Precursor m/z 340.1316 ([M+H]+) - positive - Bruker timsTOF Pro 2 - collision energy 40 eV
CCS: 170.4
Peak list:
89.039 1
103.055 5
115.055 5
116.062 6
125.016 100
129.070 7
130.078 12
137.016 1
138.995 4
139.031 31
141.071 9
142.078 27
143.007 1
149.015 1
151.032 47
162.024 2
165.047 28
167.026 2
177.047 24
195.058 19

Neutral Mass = 339.1237
Precursor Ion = C17H23ClNO4+
Fragments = 195.058 C11H12ClO+; 177.047 C11H10Cl+; 165.047 C10H10Cl+; 151.032 C9H8Cl+; 142.078 C11H10+; 139.031 C8H8Cl+; 130.078 C10H10+; 125.016 C7H6Cl+
Diagnostic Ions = 125.016 = chlorobenzyl
Formula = C17H22ClNO4
Smiles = CCCC(NC(=O)C1(c2ccccc2Cl)CCOCC1)C(=O)O
